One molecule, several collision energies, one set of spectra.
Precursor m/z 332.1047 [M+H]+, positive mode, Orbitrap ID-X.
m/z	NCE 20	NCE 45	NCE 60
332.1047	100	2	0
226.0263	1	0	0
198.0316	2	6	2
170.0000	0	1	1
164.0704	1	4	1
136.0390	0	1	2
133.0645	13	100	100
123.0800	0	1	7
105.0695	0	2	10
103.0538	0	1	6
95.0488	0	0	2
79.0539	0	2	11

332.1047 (C18H19ClNO3+) is most intense at low collision energy but is overtaken by 133.0645 (C9H9O+) at high collision energy.
Assigned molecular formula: C18H18ClNO3. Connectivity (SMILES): c1cc(CC)ccc1C(=O)Nc1cc2c(cc1Cl)OCCCO2.
